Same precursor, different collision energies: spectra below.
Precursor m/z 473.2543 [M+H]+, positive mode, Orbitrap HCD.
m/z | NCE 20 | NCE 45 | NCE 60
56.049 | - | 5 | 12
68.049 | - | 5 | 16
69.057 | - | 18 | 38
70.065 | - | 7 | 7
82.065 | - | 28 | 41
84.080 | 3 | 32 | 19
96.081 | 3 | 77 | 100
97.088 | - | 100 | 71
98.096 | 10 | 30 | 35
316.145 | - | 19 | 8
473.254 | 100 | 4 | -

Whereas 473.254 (C28H33N4O3+) is the most intense fragment under gentle conditions, 96.081 (C6H10N+) prevails under harsh ones.
- Can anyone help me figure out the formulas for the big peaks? 98.096 C6H12N+, 97.088 C6H11N+, 96.081 C6H10N+, 84.080 C5H10N+, 82.065 C5H8N+, 69.057 C4H7N+, 68.049 C4H6N+, 56.049 C3H6N+
- Identify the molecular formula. C28H32N4O3
- Give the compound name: Pacritinib
- Putative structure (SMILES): C1=CCOCc2cc(ccc2OCCN2CCCC2)Nc2nccc(n2)-c2cccc(c2)COC1
